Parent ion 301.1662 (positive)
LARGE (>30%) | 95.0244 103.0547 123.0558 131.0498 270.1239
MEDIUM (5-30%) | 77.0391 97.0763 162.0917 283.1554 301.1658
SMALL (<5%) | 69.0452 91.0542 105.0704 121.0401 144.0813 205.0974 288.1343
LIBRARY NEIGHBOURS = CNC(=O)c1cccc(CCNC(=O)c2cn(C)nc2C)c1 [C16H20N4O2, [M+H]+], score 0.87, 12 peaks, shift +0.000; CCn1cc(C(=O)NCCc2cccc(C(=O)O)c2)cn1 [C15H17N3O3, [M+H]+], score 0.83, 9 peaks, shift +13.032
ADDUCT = [M+H]+
FORMULA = C16H20N4O2
FRAGMENTS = 270.1239 C15H16N3O2+; 131.0498 C9H7O+; 123.0558 C6H7N2O+; 103.0547 C8H7+; 95.0244 C4H3N2O+
DIAGNOSTIC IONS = 77.0391 = phenyl
SMILES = CCn1cc(C(=O)NCCc2cccc(C(=O)NC)c2)cn1
INSTRUMENT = Bruker timsTOF Pro 2
COLLISION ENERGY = 20/40/60 eV combined
CCS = 167.6
